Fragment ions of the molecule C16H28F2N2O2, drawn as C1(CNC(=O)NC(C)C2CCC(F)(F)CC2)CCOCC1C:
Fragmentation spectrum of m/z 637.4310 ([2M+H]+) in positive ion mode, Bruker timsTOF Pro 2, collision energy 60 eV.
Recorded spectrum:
small peaks (≤ 5 %): m/z 127.091,71.049
mid-size peaks (5–30 %): m/z 164.125,95.086,144.120,83.086
big peaks (> 30 %): m/z 113.097,130.124
Ion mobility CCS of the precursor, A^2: 257.6
